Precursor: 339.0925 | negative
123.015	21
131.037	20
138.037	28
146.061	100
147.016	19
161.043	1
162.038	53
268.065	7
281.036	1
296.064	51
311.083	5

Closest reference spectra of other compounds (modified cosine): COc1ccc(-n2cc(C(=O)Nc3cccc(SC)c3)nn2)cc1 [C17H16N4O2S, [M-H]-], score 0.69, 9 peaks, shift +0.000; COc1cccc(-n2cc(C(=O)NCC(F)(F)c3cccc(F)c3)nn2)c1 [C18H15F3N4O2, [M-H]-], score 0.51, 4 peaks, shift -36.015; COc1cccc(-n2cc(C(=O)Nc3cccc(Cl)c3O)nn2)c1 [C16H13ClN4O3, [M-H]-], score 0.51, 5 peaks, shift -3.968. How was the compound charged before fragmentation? [M-H]-. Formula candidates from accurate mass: C17H16N4O2S (+1.1 ppm), C16H18ClFN2O3 (+2.3 ppm), C17H13FN4O3 (+7.7 ppm), C20H18FO2P (-9.0 ppm); 89 CHNOPSFCl formulas within 10 ppm. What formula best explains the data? C17H16N4O2S. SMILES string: COc1cccc(-n2cc(C(=O)Nc3ccc(SC)cc3)nn2)c1. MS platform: Bruker timsTOF Pro 2. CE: 20 eV. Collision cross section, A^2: 191.6.
